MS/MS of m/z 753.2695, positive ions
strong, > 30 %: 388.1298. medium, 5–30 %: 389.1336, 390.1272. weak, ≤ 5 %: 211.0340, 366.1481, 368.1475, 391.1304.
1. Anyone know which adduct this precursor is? [2M+Na]+
2. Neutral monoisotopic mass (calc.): 365.1394
3. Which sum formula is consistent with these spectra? C19H24ClNO4
4. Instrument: Bruker timsTOF Pro 2
5. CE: 60 eV
6. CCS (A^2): 278.7
